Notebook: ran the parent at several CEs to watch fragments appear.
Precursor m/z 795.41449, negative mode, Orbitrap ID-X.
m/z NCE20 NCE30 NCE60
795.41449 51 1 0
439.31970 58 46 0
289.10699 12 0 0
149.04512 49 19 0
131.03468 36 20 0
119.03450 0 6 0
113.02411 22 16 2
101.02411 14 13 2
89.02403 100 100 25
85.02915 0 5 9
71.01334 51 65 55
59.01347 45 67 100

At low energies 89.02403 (C3H5O3-) dominates the spectrum; 59.01347 (C2H3O2-) does so at high energies.
Adduct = [M-H]-
Fragments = 439.31970 C29H43O3-, 149.04512 C5H9O5-, 131.03468 C5H7O4-, 113.02411 C5H5O3-, 101.02411 C4H5O3-, 89.02403 C3H5O3-, 71.01334 C3H3O2-, 59.01347 C2H3O2-
Formula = C41H64O15
Smiles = CC1(C)CCC2(C(=O)OC3OC(CO)C(O)C(O)C3O)C(O)CC3(C)C(=CCC4C5(C)CCC(OC6OCC(O)C(O)C6O)C(C)(C(=O)O)C5CCC43C)C2C1
Name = Dianchinenoside B
Reported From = Dianthus chinensis, Dianthus versicolor
